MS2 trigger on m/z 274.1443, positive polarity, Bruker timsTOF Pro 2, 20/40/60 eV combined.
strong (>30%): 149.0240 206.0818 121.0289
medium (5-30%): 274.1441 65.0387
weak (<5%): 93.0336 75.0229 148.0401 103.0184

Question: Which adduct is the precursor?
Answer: [M+H]+
Question: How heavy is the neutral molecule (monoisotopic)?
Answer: 273.1365
Question: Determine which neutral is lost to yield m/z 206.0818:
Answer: C5H8
Question: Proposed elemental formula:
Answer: C16H19NO3
Question: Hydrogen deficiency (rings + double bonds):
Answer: 8
Question: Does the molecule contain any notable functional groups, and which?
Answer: carboxylic acid, amide, benzene ring
Question: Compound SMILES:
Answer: C=CCN(C(=O)c1cccc(C(=O)O)c1)C1CCCC1
